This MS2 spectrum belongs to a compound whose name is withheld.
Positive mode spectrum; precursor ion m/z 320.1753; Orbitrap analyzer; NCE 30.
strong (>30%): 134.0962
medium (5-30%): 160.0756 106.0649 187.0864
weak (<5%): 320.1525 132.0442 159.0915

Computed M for [M+H]+: 320.1753 - 1.0073 = 319.1680
Note: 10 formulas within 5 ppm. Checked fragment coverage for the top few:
C10H19F2N9O -0.1 ppm, 88%
C20H21N3O -1.4 ppm, 100%
C12H23ClFN7 -2.3 ppm, 96%
C17H22FN3O2 -5.0 ppm, 100%
Candidate C20H21N3O preferred (-1.4 ppm, RDBE 12); candidates such as C17H22FN3O2 achieve the same coverage only with more heteroatom kinds.
With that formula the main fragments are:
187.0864 C11H11N2O+, loss of C9H11N
160.0756 C10H10NO+, loss of C10H12N2
134.0962 C9H12N+, loss of C11H10N2O
106.0649 C7H8N+, loss of C13H14N2O
These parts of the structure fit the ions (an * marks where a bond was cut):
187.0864 *C(=O)Nc1cn(CC)c2ccccc12
160.0756 *C(=O)N1CCCc2ccccc21
134.0962 *N1CCCc2ccccc21
Everything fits CCn1cc(NC(=O)N2CCCc3ccccc32)c2ccccc21, a C20H21N3O molecule.
